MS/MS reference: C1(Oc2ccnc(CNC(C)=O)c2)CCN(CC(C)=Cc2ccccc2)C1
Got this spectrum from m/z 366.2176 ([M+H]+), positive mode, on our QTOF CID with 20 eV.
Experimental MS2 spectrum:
91.0546:23
131.0859:999
167.0821:81
200.1437:585
366.2178:280
